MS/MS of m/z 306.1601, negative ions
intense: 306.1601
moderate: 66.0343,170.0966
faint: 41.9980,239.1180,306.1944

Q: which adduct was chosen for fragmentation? [M-H]-. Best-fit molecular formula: C19H21N3O. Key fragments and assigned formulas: 66.0343 C4H4N-. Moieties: amide, benzene ring, pyridine. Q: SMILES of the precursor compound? CC(C)c1cc(C(=O)NCCn2cccc2)c2ccccc2n1. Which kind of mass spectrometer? Orbitrap ID-X. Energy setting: 20% (normalized).
